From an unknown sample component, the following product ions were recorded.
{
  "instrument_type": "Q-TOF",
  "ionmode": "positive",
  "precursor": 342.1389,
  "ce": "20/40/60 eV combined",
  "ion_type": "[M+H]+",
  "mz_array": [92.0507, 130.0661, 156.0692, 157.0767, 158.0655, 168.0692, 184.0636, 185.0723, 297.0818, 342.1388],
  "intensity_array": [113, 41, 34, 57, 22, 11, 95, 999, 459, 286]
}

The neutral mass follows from [M+H]+ as 342.1389 - 1.0073 = 341.1316 Da.
Of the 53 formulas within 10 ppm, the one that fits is C17H19N5OS (+1.7 ppm, RDBE 11).
Explained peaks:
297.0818 C15H13N4OS+, loss of dimethylamine or ethylamine (C2H7N)
185.0723 C11H9N2O+, loss of C6H11N3S
157.0767 C10H9N2+, loss of C7H11N3OS
156.0692 C10H8N2+, loss of C7H12N3OS
92.0507 C6H6N+, loss of C11H14N4OS
The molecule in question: N-{4-[(dimethylamino)methyl]-1,3-thiazol-2-yl}-1-[(pyridin-4-yl)methyl]-1H-pyrrole-2-carboxamide (C17H19N5OS), SMILES CN(C)Cc1csc(NC(=O)c2cccn2Cc2ccncc2)n1.
